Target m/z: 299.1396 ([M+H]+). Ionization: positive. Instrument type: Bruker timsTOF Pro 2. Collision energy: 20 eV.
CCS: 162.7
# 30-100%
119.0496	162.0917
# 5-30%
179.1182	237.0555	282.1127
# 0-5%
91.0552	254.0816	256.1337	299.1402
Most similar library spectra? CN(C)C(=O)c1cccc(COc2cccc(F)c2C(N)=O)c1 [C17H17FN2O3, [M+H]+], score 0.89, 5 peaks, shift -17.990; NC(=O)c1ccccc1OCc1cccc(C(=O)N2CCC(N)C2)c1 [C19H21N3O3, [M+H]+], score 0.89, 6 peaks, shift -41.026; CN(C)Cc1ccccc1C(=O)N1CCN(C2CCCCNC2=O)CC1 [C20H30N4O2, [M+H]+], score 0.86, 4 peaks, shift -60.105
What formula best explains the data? C17H18N2O3
Top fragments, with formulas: 282.1127 C17H16NO3+, 237.0555 C15H9O3+, 162.0917 C10H12NO+, 119.0496 C8H7O+, 91.0552 C7H7+
Structure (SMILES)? CN(C)C(=O)c1cccc(COc2ccccc2C(N)=O)c1
